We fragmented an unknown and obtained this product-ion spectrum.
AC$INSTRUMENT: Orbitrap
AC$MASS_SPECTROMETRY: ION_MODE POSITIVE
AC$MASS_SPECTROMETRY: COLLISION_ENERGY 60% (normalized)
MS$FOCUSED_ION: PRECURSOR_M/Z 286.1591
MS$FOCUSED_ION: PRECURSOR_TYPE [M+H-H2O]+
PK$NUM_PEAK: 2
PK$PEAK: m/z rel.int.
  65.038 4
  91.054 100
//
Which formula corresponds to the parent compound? C21H21NO
Predicted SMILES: OC(c1ccccc1)C(NCc1ccccc1)c1ccccc1
